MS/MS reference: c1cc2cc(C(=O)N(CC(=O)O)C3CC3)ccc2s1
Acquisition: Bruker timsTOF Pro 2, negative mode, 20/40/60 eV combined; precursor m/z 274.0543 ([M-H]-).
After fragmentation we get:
'274.055': 58 "C14H12NO3S-"
'230.065': 100 "C13H12NOS-"
'228.049': 49 "C13H10NOS-"
'215.040': 3 "C12H9NOS-"
'213.024': 2 "C12H7NOS-"
'212.054': 18 "C13H10NS-"
'203.053': 3
'202.069': 5 "C12H12NS-"
'200.054': 3 "C12H10NS-"
'200.017': 5 "C11H6NOS-"
'190.033': 16 "C10H8NOS-"
'187.010': 6 "C10H5NOS-"
'175.022': 36 "C10H7OS-"
'173.042': 3
'161.006': 3 "C9H5OS-"
'147.027': 9
'133.012': 77 "C8H5S-"
'96.046': 11 "C5H6NO-"
Collision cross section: 166.0
